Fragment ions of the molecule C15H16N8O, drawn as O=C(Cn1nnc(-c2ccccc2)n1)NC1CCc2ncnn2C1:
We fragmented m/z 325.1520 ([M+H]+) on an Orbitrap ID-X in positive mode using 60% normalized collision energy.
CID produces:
68.0494 18 C4H6N+
83.0477 14 C3H5N3+
95.0603 14 C5H7N2+
96.0556 14 C4H6N3+
104.0494 27
122.0713 100 C6H8N3+
149.0823 20 C7H9N4+
165.0773 37 C7H9N4O+
